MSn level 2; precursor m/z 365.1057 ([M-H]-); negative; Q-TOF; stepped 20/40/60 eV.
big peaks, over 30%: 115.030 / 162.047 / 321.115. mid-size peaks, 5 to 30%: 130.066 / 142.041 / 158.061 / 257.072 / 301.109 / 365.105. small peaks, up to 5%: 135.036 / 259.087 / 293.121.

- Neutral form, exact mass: 366.1128
- Which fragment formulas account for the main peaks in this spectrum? 321.115 C18H14FN4O-, 301.109 C18H13N4O-, 162.047 C8H5FN3-, 158.061 C10H8NO-, 142.041 C8H4N3-
- NEUTRAL_LOSSES: CO2 (carbon dioxide) to 321.115
- What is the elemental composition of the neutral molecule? C19H15FN4O3
- RDBE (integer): 14
- Top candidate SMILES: O=C(O)C1Cc2ccccc2CN1C(=O)c1ccc(-n2cncn2)c(F)c1
